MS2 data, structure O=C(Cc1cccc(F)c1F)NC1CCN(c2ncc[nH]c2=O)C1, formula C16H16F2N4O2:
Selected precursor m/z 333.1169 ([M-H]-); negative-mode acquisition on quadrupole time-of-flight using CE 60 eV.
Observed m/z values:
mz, int, annotation
81.034, 7.6, C5H5O-
83.026, 8.1, 
87.024, 5.8, C7H3-
107.031, 38.9, C7H4F-
109.030, 31.4, 
124.052, 7.5, C5H6N3O-
127.037, 100.0, C7H5F2-
136.051, 8.5, C6H6N3O-
150.036, 10.8, C8H5FNO-
153.016, 4.2, C8H3F2O-
162.068, 10.8, C8H8N3O-
179.094, 81.3, C8H11N4O-
